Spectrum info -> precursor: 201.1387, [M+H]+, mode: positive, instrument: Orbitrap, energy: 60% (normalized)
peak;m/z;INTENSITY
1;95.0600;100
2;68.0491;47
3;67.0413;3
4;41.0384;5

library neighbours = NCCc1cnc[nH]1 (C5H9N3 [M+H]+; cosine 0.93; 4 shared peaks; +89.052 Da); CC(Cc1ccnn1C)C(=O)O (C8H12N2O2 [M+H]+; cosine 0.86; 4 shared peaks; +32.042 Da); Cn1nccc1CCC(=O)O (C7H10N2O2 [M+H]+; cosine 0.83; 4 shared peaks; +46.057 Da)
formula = C13H16N2
fragments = 95.0600 C5H7N2+
smiles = Cc1cccc(C(C)c2cnc[nH]2)c1C
